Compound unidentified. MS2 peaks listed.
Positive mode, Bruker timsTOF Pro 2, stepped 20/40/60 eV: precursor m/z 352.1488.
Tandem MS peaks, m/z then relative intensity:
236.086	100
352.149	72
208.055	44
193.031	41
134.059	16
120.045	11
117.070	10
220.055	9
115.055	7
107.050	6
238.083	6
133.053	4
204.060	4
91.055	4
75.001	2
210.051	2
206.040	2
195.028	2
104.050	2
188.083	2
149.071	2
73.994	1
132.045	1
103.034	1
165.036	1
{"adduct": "[M+H]+", "formula": "C20H21N3OS", "smiles": "CCn1c(SC2Cc3ccccc3C2)nnc1-c1ccccc1OC", "name": "3-(2,3-dihydro-1H-inden-2-ylsulfanyl)-4-ethyl-5-(2-methoxyphenyl)-4H-1,2,4-triazole"}
